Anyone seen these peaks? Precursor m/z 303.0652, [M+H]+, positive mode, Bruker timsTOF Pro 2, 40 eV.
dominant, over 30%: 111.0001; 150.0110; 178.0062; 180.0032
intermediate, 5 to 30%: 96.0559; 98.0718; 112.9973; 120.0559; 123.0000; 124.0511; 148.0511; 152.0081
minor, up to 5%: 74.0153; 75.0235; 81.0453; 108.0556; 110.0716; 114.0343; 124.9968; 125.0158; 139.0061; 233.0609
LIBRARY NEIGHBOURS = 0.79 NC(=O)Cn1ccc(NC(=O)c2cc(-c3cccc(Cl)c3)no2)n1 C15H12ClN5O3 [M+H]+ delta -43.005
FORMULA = C14H11ClN4O2
PRECURSOR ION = C14H12ClN4O2+
SMILES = Cn1ccc(NC(=O)c2cc(-c3cccc(Cl)c3)no2)n1
